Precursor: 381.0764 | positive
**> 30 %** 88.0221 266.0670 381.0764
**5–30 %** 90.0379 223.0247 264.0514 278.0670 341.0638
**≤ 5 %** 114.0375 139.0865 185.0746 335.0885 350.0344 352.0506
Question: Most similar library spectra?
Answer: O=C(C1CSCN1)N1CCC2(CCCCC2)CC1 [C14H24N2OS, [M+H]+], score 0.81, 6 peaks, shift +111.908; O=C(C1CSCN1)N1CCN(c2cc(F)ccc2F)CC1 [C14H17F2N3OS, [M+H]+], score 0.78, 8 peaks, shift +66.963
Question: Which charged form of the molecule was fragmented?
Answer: [M+H]+
Question: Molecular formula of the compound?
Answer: C14H16ClF3N4OS
Question: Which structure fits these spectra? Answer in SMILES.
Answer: O=C(C1CSCN1)N1CCN(c2ncc(C(F)(F)F)cc2Cl)CC1
Question: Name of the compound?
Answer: 1-[3-chloro-5-(trifluoromethyl)pyridin-2-yl]-4-(1,3-thiazolidine-4-carbonyl)piperazine
Question: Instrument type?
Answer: Bruker timsTOF Pro 2
Question: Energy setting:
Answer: 20 eV
Question: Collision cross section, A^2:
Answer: 187.8
